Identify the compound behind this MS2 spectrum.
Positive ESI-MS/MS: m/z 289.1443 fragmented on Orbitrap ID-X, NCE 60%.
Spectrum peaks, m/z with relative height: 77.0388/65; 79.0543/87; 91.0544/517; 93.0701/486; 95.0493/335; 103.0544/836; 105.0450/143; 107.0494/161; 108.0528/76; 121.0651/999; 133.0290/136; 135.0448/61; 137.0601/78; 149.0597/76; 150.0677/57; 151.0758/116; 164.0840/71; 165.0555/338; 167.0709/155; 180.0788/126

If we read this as [M+H]+, the neutral should be 289.1443 - 1.0073 = 288.1370 Da.
Formula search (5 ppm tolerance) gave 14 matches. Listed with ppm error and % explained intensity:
C10H20N6O2S +0.6 ppm, 96%
C17H20O4 +3.0 ppm, 96%
C15H22F2OS +3.8 ppm, 83%
Fragment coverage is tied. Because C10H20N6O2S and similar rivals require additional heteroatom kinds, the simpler C17H20O4 is chosen (+3.0 ppm; RDBE 8).
Can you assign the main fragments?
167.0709 C9H11O3+, loss of C8H10O
165.0555 C9H9O3+, loss of C8H12O
133.0290 C8H5O2+, loss of C9H16O2
121.0651 C8H9O+, loss of C9H12O3; methoxybenzyl
107.0494 C7H7O+, loss of C10H14O3; hydroxybenzyl
103.0544 C8H7+, loss of C9H14O4
95.0493 C6H7O+, loss of C11H14O3
93.0701 C7H9+, loss of C10H12O4
91.0544 C7H7+, loss of C10H14O4; benzyl/tropylium
These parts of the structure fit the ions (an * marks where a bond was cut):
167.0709 *c1cc(OC)c(OC)c(OC)c1
165.0555 *c1cc(OC)c(OC)c(OC)c1
121.0651 *CCc1ccccc1O
107.0494 *Cc1ccccc1O
NP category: Shikimates and Phenylpropanoids / Stilbenoids / Monomeric stilbenes
Where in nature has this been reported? Empetrum nigrum, Dioscorea preussii and 1 more
Output: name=Batatasin V; formula=C17H20O4; smiles=COc1cc(CCc2ccccc2O)cc(OC)c1OC
